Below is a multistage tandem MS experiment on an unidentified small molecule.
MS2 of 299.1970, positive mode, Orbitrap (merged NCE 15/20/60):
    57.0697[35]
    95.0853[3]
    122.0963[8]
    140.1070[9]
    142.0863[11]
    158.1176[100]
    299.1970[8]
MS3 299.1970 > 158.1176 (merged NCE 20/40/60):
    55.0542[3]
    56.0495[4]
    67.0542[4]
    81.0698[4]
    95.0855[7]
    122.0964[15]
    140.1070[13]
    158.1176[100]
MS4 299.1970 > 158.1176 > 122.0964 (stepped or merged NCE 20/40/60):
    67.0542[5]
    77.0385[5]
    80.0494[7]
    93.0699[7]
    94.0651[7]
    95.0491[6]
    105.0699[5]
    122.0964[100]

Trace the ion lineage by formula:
C15H27N2O4+ -(C7H11NO2)-> C8H16NO2+ -(H4O2)-> C8H12N+
adduct	[M+H]+
formula	C15H26N2O4
smiles	OC(=O)CCC1CCN(C(=O)CNC(=O)C(C)(C)C)CC1
